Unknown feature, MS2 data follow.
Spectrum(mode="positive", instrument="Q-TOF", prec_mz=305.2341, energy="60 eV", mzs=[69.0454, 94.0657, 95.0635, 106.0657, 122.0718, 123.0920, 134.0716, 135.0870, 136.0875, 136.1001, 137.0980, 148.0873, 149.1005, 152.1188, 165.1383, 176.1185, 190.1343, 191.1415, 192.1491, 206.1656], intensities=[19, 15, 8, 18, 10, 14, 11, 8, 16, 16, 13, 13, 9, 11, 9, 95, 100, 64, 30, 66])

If [M+H]+ is correct, the neutral compound is 305.2341 - 1.0073 = 304.2268 Da.
My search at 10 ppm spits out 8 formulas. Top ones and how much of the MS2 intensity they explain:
C17H28N4O +1.7 ppm, 93%
C15H33N2O2P -3.8 ppm, 20%
C10H25FN10 +6.8 ppm, 65%
C14H32N4OS -9.4 ppm, 9%
The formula C17H28N4O best accounts for the observed fragments, at +1.7 ppm and RDBE 6.
Sub-formulas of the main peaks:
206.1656 C12H20N3+, loss of C5H9NO
192.1491 C11H18N3+, loss of C6H11NO
190.1343 C11H16N3+, loss of C6H13NO
176.1185 C10H14N3+, loss of C7H15NO
136.1001 C8H12N2+, loss of C9H17N2O
136.0875 C7H10N3+, loss of C10H19NO
123.0920 C7H11N2+, loss of C10H18N2O
106.0657 C7H8N+, loss of C10H21N3O
94.0657 C6H8N+, loss of C11H21N3O
Top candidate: (2S)-2-[(2-tert-butylpyrimidin-4-yl)amino]-3-methyl-1-(pyrrolidin-1-yl)butan-1-one, C17H28N4O, SMILES CC(C)C(Nc1ccnc(C(C)(C)C)n1)C(=O)N1CCCC1
Why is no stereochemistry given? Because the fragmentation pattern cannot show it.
